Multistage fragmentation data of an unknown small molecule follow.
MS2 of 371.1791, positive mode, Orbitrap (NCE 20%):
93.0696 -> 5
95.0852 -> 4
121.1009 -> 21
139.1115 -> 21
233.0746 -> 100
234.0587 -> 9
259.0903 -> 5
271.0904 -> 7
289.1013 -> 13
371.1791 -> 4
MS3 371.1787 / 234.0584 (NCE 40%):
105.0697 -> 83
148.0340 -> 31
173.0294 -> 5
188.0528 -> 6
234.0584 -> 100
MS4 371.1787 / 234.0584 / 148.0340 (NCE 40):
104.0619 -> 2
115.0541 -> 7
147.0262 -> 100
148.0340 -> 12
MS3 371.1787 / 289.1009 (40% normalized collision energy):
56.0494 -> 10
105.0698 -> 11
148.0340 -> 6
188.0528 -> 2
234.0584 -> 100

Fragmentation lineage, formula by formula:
C21H27N2O2S+, minus C9H15N gives C12H12NO2S+
C21H27N2O2S+, minus C6H10 gives C15H17N2O2S+
ADDUCT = [M+H]+
FORMULA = C21H26N2O2S
SMILES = Cc1ccc(Cc2nc(C(=O)NC3CCOC4(CCCC4)C3)cs2)cc1
